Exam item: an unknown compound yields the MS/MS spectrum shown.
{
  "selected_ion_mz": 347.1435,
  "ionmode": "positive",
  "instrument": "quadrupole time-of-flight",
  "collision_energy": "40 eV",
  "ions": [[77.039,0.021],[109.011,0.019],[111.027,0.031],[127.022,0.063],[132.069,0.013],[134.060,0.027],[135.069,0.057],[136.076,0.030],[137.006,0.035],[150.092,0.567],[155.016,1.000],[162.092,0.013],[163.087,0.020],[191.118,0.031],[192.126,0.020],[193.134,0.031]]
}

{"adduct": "[M+H]+", "formula": "C18H22N2O3S", "smiles": "COc1ccccc1N1CCN(Cc2cc(C(=O)O)sc2C)CC1", "name": "4-{[4-(2-methoxyphenyl)piperazin-1-yl]methyl}-5-methylthiophene-2-carboxylic acid"}
